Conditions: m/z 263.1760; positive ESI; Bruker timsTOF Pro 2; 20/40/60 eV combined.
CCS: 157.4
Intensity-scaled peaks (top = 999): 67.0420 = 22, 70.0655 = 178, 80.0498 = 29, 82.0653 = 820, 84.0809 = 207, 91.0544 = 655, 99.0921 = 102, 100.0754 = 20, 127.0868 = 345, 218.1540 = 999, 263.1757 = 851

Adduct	[M+H]+
Formula	C15H22N2O2
Smiles	NC(=O)CN1CCC(OCCCc2ccccc2)C1
Name	2-[3-(3-phenylpropoxy)pyrrolidin-1-yl]acetamide
